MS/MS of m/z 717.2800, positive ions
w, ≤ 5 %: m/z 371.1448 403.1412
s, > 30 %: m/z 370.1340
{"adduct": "[2M+Na]+", "neutral_mass": "347.1445", "formula": "C18H19F2N3O2", "instrument": "Bruker timsTOF Pro 2", "collision_energy": "40 eV", "ccs": "254.7"}
